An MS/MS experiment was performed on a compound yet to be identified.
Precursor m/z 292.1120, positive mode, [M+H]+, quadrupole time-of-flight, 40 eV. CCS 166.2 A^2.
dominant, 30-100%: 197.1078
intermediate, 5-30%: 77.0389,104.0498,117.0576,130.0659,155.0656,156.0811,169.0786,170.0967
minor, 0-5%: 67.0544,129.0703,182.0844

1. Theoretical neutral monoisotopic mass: 291.1041
2. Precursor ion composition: C14H18N3O2S+
3. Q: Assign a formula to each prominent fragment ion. 197.1078 C13H13N2+; 104.0498 C7H6N+; 77.0389 C6H5+
4. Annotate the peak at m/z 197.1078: C13H13N2+
5. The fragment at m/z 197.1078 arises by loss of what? CH5NO2S
6. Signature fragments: 77.0389 = phenyl
7. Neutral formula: C14H17N3O2S
8. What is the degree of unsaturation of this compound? 8
9. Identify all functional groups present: sulfonamide, benzene ring, pyrazole
10. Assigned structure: CS(=O)(=O)NCc1nn(-c2ccccc2)c2c1CCC2
11. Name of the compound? N-({1-phenyl-1H,4H,5H,6H-cyclopenta[c]pyrazol-3-yl}methyl)methanesulfonamide
